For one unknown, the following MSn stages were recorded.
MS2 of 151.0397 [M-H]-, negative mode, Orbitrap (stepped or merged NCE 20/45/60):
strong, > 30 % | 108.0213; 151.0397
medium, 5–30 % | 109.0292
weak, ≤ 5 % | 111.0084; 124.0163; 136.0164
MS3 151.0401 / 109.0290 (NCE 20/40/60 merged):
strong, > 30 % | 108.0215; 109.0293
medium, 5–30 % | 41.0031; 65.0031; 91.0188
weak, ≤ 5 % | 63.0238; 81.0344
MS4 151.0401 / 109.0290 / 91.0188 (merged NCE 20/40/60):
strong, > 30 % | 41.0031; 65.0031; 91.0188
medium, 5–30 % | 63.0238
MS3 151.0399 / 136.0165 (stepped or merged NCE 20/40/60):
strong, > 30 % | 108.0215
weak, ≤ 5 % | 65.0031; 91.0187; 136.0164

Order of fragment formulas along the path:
C8H7O3-, minus C2H2O gives C6H5O2-, minus H2O gives C6H3O-
C8H7O3-, minus CH3 gives C7H4O3-
Question: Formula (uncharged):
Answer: C8H8O3
Question: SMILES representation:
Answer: CC(=O)c1ccc(O)c(O)c1
Question: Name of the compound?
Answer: 3',4'-Dihydroxyacetophenone
